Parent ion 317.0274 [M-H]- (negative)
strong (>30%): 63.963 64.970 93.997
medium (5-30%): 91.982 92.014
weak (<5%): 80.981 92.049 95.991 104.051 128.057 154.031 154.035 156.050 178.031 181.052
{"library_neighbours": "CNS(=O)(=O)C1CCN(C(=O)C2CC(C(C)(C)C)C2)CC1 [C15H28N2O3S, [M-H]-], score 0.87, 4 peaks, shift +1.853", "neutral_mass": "318.0344", "candidate_formulas": "C11H14N2O5S2 (+0.8 ppm), C16H8F2O5 (+2.2 ppm), C12H13ClFN2O3P (+3.3 ppm), C9H5F3N6O4 (+7.0 ppm), C9H17ClFN2O3PS (-7.3 ppm); 92 CHNOPSFCl formulas within 10 ppm", "formula": "C11H14N2O5S2", "smiles": "CNS(=O)(=O)c1csc(C(=O)N2CCCC2C(=O)O)c1", "instrument": "Bruker timsTOF Pro 2", "collision_energy": "60 eV", "ccs": "161.3"}
